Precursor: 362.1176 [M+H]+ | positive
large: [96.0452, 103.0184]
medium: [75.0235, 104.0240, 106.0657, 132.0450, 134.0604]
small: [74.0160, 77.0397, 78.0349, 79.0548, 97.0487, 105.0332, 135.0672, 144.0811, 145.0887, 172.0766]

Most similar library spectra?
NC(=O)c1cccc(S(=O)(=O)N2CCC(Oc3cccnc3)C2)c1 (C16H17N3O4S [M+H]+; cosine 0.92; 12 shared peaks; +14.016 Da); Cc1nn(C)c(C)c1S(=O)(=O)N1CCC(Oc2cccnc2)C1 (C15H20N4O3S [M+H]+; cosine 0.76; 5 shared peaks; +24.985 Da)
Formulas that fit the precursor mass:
C13H22ClF2NO6 (-0.1 ppm), C17H19N3O4S (+1.9 ppm), C16H21ClFNO5 (+3.0 ppm), C21H11N7 (+7.6 ppm), C10H24N3O7PS (+8.5 ppm); 95 CHNOPSFCl formulas within 10 ppm
Formula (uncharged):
C17H19N3O4S
Deduce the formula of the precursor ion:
C17H20N3O4S+
Assigned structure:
CNC(=O)c1ccc(S(=O)(=O)N2CCC(Oc3cccnc3)C2)cc1
Instrument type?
Bruker timsTOF Pro 2
CE:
60 eV
Collision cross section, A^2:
174.5
